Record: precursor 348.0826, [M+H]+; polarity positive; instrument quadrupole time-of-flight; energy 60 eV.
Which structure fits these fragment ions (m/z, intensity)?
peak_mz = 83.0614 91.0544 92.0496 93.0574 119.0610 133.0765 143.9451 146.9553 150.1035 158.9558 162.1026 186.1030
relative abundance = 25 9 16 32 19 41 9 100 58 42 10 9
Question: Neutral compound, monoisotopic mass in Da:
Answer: 347.0746
Question: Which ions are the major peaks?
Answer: 158.9558 C4H4BrN2+, 150.1035 C8H12N3+, 146.9553 C3H4BrN2+
Question: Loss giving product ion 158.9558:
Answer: C11H15N3
Question: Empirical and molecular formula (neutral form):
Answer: C15H18BrN5
Question: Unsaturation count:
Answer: 9
Question: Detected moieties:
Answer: aniline nitrogen; pyrazole; pyrimidine; aryl bromide
Question: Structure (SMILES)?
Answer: Cc1cc(NCC2(n3cc(Br)cn3)CC2)nc(C2CC2)n1
Question: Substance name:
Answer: N-{[1-(4-bromo-1H-pyrazol-1-yl)cyclopropyl]methyl}-2-cyclopropyl-6-methylpyrimidin-4-amine
